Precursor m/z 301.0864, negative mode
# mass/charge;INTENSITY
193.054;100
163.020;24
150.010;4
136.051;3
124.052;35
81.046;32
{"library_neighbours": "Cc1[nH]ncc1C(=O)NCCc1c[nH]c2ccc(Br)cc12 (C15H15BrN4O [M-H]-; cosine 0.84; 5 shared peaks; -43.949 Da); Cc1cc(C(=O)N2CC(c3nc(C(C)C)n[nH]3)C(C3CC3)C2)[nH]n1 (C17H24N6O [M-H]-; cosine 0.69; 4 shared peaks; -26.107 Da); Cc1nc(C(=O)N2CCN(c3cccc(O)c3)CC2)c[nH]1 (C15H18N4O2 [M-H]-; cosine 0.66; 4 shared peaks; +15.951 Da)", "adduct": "[M-H]-", "neutral_mass": "302.0934", "formula": "C15H15ClN4O", "fragments": "193.054 C10H10ClN2-, 124.052 C5H6N3O-, 81.046 C4H5N2-", "smiles": "Cc1[nH]ncc1C(=O)NCCc1c[nH]c2ccc(Cl)cc12", "instrument": "Bruker timsTOF Pro 2", "collision_energy": "40 eV", "ccs": "167.8"}
